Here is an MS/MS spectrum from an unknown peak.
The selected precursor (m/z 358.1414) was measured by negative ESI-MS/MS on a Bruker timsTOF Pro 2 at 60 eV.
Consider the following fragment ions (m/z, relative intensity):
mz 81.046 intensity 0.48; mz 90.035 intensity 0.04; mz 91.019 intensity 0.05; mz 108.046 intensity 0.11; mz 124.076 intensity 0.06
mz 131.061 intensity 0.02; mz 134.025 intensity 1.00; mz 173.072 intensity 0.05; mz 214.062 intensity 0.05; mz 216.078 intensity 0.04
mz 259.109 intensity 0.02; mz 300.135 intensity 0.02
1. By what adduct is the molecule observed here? [M-H]-
2. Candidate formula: C18H21N3O5
3. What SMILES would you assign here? C(Oc1cccc(NC(=O)c2cc(C)nn2C2CCOCC2)c1)C(=O)O
